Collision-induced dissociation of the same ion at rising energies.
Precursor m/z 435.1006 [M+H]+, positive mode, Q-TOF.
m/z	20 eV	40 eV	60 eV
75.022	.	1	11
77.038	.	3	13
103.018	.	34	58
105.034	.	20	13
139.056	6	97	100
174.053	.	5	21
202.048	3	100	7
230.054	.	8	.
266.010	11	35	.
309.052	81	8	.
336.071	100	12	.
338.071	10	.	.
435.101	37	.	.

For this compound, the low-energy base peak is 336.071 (C16H15FNO4S+) and the high-energy base peak is 139.056 (C8H8FO+).
- Which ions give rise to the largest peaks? 336.071 C16H15FNO4S+; 309.052 C11H12F3N2O3S+; 202.048 C9H7F3NO+; 174.053 C8H7F3N+; 139.056 C8H8FO+; 105.034 C7H5O+; 103.018 C7H3O+; 77.038 C6H5+
- Candidate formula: C18H18F4N2O4S
- Resolved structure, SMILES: COc1ccc(CN(C)S(=O)(=O)c2ccc(C(=O)NCC(F)(F)F)cc2)cc1F
